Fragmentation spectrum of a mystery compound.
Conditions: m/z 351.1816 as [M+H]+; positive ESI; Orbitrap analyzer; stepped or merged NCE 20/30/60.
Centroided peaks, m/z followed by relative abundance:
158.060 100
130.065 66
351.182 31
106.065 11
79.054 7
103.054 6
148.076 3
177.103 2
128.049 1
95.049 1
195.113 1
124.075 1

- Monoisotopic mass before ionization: 350.1743
- Provide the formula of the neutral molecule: C20H22N4O2
- What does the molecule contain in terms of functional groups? amide; aniline nitrogen; pyridine; morpholine
- Resolved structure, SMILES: Cc1cc2ccc(C(=O)NCc3cccc(N4CCOCC4)n3)cn2c1
